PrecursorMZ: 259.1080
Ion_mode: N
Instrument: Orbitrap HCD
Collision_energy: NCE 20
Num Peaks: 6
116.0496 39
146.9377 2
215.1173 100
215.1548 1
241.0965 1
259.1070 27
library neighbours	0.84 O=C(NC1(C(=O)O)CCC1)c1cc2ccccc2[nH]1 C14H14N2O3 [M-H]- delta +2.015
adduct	[M-H]-
candidate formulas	C11H20ClF3O (-0.8 ppm), C14H16N2O3 (-3.1 ppm), C14H19ClF2 (+3.6 ppm); 10 CHNOPSFCl formulas within 5 ppm
formula	C14H16N2O3
class	Organic acids and derivatives > Carboxylic acids and derivatives > Amino acids, peptides, and analogues
name	N-(1H-indol-2-ylcarbonyl)norvaline
smiles	CCCC(NC(=O)c1cc2ccccc2[nH]1)C(=O)O
